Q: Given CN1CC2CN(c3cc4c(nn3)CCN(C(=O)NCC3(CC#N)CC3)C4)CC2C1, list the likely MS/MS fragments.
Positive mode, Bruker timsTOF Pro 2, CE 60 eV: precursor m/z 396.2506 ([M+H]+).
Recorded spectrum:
BIG PEAKS, over 30%: m/z 108.081 [C7H10N+],134.072 [C7H8N3+],136.087 [C7H10N3+],258.172 [C14H20N5+],260.187 [C14H22N5+]
MID-SIZE PEAKS, 5 to 30%: m/z 82.065 [C5H8N+],96.081 [C6H10N+],161.082 [C8H9N4+],163.098 [C8H11N4+],177.114 [C9H13N4+],179.130,203.130 [C11H15N4+],215.129 [C12H15N4+],217.145 [C12H17N4+]
CCS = 194.2
